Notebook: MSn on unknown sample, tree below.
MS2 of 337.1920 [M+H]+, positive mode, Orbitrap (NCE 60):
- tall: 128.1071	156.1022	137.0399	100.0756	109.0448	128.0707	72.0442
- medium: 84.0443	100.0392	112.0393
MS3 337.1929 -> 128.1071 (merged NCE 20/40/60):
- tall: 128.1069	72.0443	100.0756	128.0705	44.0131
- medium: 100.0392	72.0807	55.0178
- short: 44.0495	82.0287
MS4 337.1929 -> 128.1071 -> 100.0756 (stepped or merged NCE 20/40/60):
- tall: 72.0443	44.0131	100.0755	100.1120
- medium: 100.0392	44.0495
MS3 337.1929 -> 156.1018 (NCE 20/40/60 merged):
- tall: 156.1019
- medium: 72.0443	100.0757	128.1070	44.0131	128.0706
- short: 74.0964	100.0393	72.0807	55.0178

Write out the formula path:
C18H26FN2O3+ -(C11H12FNO2)-> C7H14NO+ -(C2H4)-> C5H10NO+
C18H26FN2O3+ -(C10H12FNO)-> C8H14NO2+
Question: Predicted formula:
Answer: C18H25FN2O3
Question: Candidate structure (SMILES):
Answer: CCN(CC)C(=O)CCC(=O)N1CCC(Oc2cccc(F)c2)C1
